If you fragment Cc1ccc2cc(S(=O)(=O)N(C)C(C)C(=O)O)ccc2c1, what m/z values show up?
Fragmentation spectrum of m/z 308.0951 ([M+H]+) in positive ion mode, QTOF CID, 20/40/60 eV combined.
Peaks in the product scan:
strong (>30%): 115.055 141.070 262.090
medium (5-30%): 169.077 205.032
weak (<5%): 159.081
Ion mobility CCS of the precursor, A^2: 167.5
